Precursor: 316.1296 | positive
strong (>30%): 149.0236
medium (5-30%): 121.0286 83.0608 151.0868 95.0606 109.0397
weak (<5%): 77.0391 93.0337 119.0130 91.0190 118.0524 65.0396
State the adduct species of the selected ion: [M+H]+
Candidate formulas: C16H17N3O4 (+1.3 ppm), C11H20F3N3O2S (-1.6 ppm), C17H13N7 (-2.9 ppm); 43 CHNOPSFCl formulas within 10 ppm
Elemental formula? C16H17N3O4
Identify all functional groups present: amide, benzene ring, pyrazole
Structure, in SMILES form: Cn1nccc1C1OCCC1NC(=O)c1cccc2c1OCO2
Instrument: Bruker timsTOF Pro 2
CE: 60 eV
CCS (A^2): 173.6
